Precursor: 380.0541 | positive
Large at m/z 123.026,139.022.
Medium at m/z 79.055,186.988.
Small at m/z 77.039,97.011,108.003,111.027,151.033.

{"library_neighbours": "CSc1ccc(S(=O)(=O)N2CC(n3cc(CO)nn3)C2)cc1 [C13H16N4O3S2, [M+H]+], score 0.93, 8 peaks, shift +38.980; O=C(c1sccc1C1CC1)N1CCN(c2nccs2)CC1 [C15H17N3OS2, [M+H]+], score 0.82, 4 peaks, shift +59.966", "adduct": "[M+H]+", "formula": "C16H14FN3O3S2", "groups": "sulfonamide; thioether; benzene ring; aryl fluoride", "smiles": "CSc1ccc(S(=O)(=O)NCc2noc(-c3cccc(F)c3)n2)cc1", "name": "N-{[5-(3-fluorophenyl)-1,2,4-oxadiazol-3-yl]methyl}-4-(methylsulfanyl)benzene-1-sulfonamide", "instrument": "Bruker timsTOF Pro 2", "collision_energy": "40 eV", "ccs": "187.3"}
